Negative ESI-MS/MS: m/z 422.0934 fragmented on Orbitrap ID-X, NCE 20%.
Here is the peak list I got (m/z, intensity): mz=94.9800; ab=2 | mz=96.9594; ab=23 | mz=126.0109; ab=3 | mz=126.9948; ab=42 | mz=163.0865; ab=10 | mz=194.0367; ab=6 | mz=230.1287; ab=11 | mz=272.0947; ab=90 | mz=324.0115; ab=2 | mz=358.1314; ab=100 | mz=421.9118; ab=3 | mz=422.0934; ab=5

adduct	[M-H]-
formula	C19H22ClN3O4S
smiles	Cc1cc2c(cc1NC(=O)C(C)(C)Oc1ccc(Cl)cc1)N(C)S(=O)(=O)N2C
